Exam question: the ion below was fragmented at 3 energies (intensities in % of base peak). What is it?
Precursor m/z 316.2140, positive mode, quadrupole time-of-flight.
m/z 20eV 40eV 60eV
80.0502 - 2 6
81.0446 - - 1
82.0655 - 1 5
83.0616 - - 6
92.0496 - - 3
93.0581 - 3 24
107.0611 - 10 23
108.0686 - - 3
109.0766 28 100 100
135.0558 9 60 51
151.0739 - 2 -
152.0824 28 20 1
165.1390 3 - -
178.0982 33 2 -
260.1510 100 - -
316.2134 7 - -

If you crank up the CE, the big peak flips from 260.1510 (C13H18N5O+) to 109.0766 (C6H9N2+).
{"adduct": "[M+H]+", "fragments": "260.1510 C13H18N5O+; 178.0982 C9H12N3O+; 152.0824 C7H10N3O+; 135.0558 C7H7N2O+; 109.0766 C6H9N2+; 107.0611 C6H7N2+; 93.0581 C6H7N+", "formula": "C17H25N5O", "smiles": "c1cnccc1CNC(=O)NC(C)c1cn(C(C)(C)C)nc1C"}
